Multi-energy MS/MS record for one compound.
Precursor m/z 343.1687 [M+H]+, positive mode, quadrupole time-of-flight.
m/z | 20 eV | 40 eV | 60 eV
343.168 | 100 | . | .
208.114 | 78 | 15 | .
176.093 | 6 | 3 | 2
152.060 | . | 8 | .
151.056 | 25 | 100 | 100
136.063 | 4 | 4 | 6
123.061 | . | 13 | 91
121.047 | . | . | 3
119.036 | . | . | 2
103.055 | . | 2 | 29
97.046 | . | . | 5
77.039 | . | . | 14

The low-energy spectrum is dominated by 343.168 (C17H20FN6O+), the high-energy spectrum by 151.056 (C9H8FO+).
Q: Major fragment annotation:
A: 208.114 C12H15FNO+; 151.056 C9H8FO+; 123.061 C8H8F+
Q: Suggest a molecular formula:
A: C17H19FN6O
Q: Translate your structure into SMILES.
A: Cc1cc(C(=O)NCCCn2cnc3c(N)ncnc32)cc(C)c1F
